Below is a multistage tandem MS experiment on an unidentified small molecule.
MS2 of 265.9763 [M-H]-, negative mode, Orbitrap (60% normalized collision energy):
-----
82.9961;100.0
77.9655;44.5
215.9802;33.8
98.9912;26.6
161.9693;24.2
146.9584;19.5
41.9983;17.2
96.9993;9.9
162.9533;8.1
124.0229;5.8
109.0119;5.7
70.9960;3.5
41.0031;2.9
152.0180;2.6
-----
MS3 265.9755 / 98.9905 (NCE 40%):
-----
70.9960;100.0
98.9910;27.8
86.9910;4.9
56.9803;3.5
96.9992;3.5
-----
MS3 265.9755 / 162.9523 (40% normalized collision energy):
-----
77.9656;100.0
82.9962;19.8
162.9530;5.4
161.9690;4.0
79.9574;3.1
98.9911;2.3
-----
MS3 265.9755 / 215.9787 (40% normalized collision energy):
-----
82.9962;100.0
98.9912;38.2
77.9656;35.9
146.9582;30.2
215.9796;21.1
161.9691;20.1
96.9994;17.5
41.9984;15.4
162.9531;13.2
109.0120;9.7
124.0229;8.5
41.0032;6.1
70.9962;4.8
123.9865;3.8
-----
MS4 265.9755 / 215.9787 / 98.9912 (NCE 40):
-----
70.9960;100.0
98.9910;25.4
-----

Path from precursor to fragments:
C8H6F2NO3S2-, minus CF2 gives C7H6NO3S2-
Formula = C8H7F2NO3S2
Smiles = O=C(NS(=O)(=O)c1cccs1)C1CC1(F)F
